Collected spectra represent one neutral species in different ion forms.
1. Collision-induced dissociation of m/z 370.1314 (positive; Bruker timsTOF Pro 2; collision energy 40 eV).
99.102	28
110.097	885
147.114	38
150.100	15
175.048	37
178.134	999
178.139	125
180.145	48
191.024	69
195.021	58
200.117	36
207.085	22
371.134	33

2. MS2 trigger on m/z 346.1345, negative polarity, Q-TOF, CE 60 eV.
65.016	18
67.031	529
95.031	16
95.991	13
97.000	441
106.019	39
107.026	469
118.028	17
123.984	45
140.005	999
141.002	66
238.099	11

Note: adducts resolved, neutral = 347.1422 from 370.1314 as [M+Na]+, 347.1418 from 346.1345 as [M-H]-.
formula: C16H21N5O2S
fragments: from the [M+Na]+ precursor, 178.134 C10H16N3+; 110.097 C7H12N+
smiles: C1CCC(Cn2cccn2)N1C(C)C(=O)Nc1sccc1C(N)=O
